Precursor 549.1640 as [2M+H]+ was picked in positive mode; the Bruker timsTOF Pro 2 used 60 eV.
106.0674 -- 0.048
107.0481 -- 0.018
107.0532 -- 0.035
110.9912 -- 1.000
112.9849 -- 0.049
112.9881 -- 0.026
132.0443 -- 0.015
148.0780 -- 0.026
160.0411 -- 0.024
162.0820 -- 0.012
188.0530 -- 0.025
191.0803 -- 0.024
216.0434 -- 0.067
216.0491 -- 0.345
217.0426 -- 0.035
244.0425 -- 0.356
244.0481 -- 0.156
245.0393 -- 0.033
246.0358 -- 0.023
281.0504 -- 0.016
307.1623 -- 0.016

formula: C14H14N2O2S
rdbe: 9
smiles: CNC(=O)Cc1ccc(NC(=O)c2cccs2)cc1
name: N-{4-[(methylcarbamoyl)methyl]phenyl}thiophene-2-carboxamide
